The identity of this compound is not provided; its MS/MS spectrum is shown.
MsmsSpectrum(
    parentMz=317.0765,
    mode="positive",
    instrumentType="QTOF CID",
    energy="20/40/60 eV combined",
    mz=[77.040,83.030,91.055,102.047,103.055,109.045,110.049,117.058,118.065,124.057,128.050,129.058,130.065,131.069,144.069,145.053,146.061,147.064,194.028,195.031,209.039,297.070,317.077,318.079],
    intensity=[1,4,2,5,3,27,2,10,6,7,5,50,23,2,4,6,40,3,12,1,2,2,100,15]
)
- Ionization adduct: [M+H]+
- Provide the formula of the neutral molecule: C16H13FN2O2S
- Deduced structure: O=S(=O)(NCc1ccc(F)cc1)c1cccc2cnccc12
